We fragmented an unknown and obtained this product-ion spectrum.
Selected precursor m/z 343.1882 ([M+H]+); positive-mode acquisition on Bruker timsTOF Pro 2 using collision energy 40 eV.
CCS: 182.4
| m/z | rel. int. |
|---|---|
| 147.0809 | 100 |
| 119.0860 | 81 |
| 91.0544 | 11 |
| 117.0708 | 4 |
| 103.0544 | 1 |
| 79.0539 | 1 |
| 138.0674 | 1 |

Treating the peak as [M+H]+ leaves a neutral of 343.1882 - 1.0073 = 342.1809 Da.
Of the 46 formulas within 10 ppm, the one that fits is C17H22N6O2 (+1.5 ppm, RDBE 10).
Breaking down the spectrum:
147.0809 C10H11O+, loss of C7H12N6O
119.0860 C9H11+, loss of C8H12N6O2
117.0708 C9H9+, loss of C8H14N6O2
Pretty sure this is 2-(1H-1,2,3,4-tetrazol-1-yl)-1-[4-(2,4,6-trimethylbenzoyl)piperazin-1-yl]ethan-1-one, C17H22N6O2, SMILES Cc1cc(C)c(C(=O)N2CCN(C(=O)Cn3cnnn3)CC2)c(C)c1.
